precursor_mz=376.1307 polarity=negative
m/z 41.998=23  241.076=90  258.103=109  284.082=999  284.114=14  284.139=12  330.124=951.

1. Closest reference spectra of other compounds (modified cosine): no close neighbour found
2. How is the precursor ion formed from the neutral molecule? [M+HCOO]-
3. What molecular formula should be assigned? C20H17N3O2
4. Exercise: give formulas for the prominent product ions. 330.124 C20H16N3O2-; 284.082 C18H10N3O-; 258.103 C17H12N3-; 241.076 C17H9N2-
5. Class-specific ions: 41.998 = cyanate
6. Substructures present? carbamate, benzene ring, pyridine, indole
7. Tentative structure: c1ccc2c(c1)[nH]c1c(-c3cccc(NC(=O)OCC)c3)nccc12
8. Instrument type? Orbitrap ID-X
9. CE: merged NCE 15/20/60
